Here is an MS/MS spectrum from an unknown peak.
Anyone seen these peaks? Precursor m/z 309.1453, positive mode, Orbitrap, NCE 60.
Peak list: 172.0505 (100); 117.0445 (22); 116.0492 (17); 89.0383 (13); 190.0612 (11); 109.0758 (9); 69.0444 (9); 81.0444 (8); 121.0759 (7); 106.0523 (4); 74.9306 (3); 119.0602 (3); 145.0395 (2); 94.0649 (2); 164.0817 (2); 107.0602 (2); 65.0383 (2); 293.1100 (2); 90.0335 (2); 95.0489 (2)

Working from [M+H]+: M = 309.1453 - 1.0073 = 308.1380 Da.
Considering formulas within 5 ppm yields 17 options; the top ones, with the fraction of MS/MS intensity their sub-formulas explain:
C8H17F5N6O -1.2 ppm, 47%
C16H16N6O -1.7 ppm, 93%
C15H20N2O5 +2.6 ppm, 47%
C8H18ClFN10 -2.7 ppm, 66%
In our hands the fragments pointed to C16H16N6O: -1.7 ppm, RDBE 12.
Sub-formulas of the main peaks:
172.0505 C9H6N3O+, loss of C7H11N3
117.0445 C7H5N2+, loss of C9H12N4O
109.0758 C6H9N2+, loss of C10H8N4O
81.0444 C4H5N2+, loss of C12H12N4O
69.0444 C3H5N2+, loss of C13H12N4O
Which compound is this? 4-{3-[(1H-imidazol-1-yl)methyl]azetidine-1-carbonyl}-2-phenyl-2H-1,2,3-triazole, C16H16N6O, SMILES c1ccccc1-n1ncc(C(=O)N2CC(Cn3ccnc3)C2)n1.
